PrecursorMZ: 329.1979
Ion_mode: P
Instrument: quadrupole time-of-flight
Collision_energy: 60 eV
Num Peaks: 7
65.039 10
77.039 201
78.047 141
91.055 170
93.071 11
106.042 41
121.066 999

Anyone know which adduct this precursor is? [M+H]+
Exact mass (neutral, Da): 328.1899
What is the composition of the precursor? C18H25N4O2+
Which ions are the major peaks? 121.066 C8H9O+; 106.042 C5H4N3+; 91.055 C7H7+; 78.047 C6H6+; 77.039 C6H5+
What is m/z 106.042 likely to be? C5H4N3+
How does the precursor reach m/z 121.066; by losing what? C10H16N4O
What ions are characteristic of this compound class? 121.066 = methoxybenzyl, 91.055 = benzyl/tropylium, 77.039 = phenyl
Which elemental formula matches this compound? C18H24N4O2
Unsaturation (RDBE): 9
Substructures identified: methoxy, urea, benzene ring, pyrrolidine, pyrazole
Compound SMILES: COc1ccc(Cn2ccc(NC(=O)N3CCCC3(C)C)n2)cc1
